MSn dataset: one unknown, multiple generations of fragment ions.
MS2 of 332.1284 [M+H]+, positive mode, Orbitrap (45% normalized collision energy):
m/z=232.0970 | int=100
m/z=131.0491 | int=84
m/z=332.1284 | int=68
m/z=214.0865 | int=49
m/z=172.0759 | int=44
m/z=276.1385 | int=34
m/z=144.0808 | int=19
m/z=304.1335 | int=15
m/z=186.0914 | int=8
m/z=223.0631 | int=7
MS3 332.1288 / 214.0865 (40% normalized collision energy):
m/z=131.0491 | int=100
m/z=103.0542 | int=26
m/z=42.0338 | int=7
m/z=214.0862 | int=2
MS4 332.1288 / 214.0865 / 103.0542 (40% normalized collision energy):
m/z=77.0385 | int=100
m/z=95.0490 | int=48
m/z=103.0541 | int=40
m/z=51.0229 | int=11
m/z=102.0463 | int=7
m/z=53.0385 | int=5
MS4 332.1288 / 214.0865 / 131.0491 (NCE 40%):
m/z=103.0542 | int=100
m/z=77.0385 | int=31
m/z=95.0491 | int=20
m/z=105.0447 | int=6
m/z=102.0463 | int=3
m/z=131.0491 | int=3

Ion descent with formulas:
C21H18NO3+, minus C8H6O gives C13H12NO2+, minus C5H5NO2 gives C8H7+
C21H18NO3+, minus C8H6O gives C13H12NO2+, minus C4H5NO gives C9H7O+
Formula: C21H17NO3
Smiles: O=C1CC(c2ccccc2)Cc2[nH]c(=O)c(-c3ccccc3)c(O)c21
